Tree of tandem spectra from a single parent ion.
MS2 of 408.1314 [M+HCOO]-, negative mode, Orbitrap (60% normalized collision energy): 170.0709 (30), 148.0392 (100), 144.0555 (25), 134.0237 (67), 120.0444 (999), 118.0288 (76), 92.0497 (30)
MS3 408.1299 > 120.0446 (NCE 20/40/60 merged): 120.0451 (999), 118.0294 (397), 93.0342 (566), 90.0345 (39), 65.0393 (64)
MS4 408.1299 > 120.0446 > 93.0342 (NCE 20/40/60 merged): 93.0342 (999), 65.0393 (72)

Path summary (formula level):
C20H18N5O5- -(C13H12N4O4)-> C7H6NO- -(CHN)-> C6H5O-
{"formula": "C19H17N5O3", "smiles": "N(Cc1cc(-c2cccnc2)nn1C)C(=O)Cn1c(=O)oc2ccccc21"}
